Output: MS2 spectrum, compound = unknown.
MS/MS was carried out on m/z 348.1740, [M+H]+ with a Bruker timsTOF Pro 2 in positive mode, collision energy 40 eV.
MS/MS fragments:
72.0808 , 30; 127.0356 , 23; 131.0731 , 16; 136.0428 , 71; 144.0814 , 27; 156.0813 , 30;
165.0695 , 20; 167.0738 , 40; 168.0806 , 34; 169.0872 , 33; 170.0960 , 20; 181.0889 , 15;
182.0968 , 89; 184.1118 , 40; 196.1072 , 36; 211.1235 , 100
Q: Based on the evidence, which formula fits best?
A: C18H25N3O2S
Q: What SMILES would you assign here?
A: CCN(CC)S(=O)(=O)N1CC=C(c2c(C)[nH]c3ccccc23)CC1
